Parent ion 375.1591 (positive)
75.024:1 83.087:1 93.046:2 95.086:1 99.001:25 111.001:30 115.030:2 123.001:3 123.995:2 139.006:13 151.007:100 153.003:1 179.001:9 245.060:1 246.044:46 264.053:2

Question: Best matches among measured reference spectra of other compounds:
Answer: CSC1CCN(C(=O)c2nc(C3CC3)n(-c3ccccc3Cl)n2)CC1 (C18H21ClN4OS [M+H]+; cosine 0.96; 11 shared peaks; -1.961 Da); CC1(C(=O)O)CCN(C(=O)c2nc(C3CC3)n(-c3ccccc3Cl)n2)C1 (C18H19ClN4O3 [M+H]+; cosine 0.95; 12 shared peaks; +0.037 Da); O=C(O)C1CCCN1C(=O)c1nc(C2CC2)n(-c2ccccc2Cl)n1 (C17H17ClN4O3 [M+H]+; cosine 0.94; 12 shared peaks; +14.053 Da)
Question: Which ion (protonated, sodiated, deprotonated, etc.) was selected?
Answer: [M+H]+
Question: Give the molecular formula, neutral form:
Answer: C19H23ClN4O2
Question: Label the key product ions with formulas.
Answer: 246.044 C12H9ClN3O+, 111.001 C6H4Cl+
Question: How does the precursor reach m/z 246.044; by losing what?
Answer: C7H15NO
Question: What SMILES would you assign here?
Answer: CCCC1(NC(=O)c2nc(C3CC3)n(-c3ccccc3Cl)n2)CCOC1
Question: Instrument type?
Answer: Bruker timsTOF Pro 2
Question: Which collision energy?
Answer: 60 eV
Question: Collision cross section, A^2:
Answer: 192.6
